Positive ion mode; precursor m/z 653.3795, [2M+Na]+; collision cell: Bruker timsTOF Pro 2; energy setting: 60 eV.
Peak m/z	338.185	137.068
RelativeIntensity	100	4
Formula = C18H25N3O2
Fragments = 338.185 C18H25N3NaO2+; 137.068 C5H10N2NaO+
Smiles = Cc1ccc(C2(CNC(=O)N3CCNC(=O)CC3)CC2)c(C)c1
